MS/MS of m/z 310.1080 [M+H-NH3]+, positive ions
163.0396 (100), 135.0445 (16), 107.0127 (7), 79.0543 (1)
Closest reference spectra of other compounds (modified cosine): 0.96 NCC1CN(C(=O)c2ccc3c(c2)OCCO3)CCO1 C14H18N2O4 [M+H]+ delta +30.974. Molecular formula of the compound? C18H18N2O4. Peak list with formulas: 163.0396 C9H7O3+; 135.0445 C8H7O2+; 107.0127 C6H3O2+. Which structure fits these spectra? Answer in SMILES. NC(=O)C(Cc1ccccc1)NC(=O)c1ccc2c(c1)OCCO2. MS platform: Bruker timsTOF Pro 2. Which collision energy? 40 eV. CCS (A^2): 169.2.
